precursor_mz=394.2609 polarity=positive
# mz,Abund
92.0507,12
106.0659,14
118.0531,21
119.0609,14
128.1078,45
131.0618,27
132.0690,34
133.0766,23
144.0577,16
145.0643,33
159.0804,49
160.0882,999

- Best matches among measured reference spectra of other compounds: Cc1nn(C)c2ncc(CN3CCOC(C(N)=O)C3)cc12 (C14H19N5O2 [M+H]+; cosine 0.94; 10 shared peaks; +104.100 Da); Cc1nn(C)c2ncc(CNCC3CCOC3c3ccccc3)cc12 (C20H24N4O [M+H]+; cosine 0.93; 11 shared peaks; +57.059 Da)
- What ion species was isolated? [M+H]+
- Monoisotopic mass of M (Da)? 393.2529
- State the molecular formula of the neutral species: C23H31N5O
- Assigned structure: Cc1nn(C)c2ncc(CN(Cc3ccccc3)C(C)CN3CCOCC3)cc12
- Instrument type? Bruker timsTOF Pro 2
- Energy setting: 60 eV
- CCS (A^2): 192.9
